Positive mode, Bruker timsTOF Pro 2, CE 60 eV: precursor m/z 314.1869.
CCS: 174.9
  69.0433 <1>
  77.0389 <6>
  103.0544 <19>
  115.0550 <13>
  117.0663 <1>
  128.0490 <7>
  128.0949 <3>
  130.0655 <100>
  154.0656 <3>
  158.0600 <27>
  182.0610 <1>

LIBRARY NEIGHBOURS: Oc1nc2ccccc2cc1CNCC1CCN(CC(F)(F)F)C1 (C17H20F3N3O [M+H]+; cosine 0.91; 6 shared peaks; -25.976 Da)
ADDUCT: [M+H]+
FORMULA: C18H23N3O2
FRAGMENTS: 158.0600 C10H8NO+, 130.0655 C9H8N+, 128.0490 C9H6N+
DIAGNOSTIC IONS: 77.0389 = phenyl
GROUPS: tertiary amine, benzene ring, pyridine, morpholine, pyrrolidine
SMILES: O=c1[nH]c2ccccc2cc1CN1CCC(N2CCOCC2)C1
